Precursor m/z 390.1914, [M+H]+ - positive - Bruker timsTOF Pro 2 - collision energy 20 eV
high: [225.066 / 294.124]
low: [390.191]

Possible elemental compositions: C22H23N5O2 (-2.7 ppm), C16H27F4NO5 (+4.1 ppm), C15H31ClF2N3O2P (+7.9 ppm); 77 CHNOPSFCl formulas within 10 ppm. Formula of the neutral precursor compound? C22H23N5O2. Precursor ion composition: C22H24N5O2+. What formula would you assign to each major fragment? 294.124 C17H16N3O2+, 225.066 C13H9N2O2+. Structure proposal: Cc1n[nH]c(C)c1C1CCCN1C(=O)c1cccc(NC(=O)c2cccnc2)c1. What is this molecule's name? N-{3-[2-(3,5-dimethyl-1H-pyrazol-4-yl)pyrrolidine-1-carbonyl]phenyl}pyridine-3-carboxamide.
